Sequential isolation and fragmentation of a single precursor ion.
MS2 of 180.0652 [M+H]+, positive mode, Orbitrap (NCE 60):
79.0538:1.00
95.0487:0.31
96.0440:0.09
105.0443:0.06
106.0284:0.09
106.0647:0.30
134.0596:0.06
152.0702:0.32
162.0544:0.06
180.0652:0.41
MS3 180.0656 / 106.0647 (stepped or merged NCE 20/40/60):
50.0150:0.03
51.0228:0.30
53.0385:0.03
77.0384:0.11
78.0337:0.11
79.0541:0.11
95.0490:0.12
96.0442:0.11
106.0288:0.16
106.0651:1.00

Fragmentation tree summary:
C9H10NO3+, minus C2H2O3 gives C7H8N+
1. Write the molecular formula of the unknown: C9H9NO3
2. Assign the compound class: Pyridines and derivatives
3. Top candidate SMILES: O=C(O)c1cc2c([nH]c1=O)CCC2
4. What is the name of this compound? 2-hydroxy-6,7-dihydro-5H-cyclopenta[b]pyridine-3-carboxylic acid
